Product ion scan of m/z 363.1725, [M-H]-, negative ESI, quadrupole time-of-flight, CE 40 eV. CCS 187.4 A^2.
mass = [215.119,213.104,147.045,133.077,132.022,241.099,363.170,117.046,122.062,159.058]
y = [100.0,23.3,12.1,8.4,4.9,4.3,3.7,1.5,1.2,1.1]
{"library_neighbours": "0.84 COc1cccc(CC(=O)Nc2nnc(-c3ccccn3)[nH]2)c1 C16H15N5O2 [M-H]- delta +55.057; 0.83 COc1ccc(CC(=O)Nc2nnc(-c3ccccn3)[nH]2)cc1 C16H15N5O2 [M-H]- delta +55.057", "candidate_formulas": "C19H25FN2O4 (-0.2 ppm), C15H24N8OS (+1.1 ppm), C22H24N2O3 (+3.0 ppm); 58 CHNOPSFCl formulas within 10 ppm", "formula": "C22H24N2O3", "rdbe": "12", "smiles": "COc1cccc(CC(=O)N2CCc3ccc(NC(=O)C4(C)CC4)cc32)c1"}
